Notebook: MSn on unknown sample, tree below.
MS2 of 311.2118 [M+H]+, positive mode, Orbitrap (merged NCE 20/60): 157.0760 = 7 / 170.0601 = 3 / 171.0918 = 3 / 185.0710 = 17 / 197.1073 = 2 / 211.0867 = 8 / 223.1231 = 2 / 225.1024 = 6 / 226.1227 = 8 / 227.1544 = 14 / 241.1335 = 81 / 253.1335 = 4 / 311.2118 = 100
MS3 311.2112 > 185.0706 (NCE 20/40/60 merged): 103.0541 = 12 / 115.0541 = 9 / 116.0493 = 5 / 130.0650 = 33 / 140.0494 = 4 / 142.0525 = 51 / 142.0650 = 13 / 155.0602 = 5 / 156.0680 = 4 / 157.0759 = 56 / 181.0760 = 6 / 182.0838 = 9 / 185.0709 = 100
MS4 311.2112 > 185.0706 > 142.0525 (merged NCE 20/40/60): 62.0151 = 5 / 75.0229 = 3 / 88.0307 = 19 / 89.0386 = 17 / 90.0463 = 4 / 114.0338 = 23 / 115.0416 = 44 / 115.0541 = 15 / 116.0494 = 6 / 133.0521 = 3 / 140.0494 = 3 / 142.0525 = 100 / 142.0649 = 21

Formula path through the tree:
C20H27N2O+ -(C9H18)-> C11H9N2O+ -(C2H3O)-> C9H6N2+
Which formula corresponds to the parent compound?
C20H26N2O
Putative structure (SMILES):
c1ccc2nc3c(c(NCCCCC)c2c1)C(=O)CC(C)(C)C3
Identity:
3,3-dimethyl-9-(pentylamino)-3,4-dihydro-1(2H)-acridinone
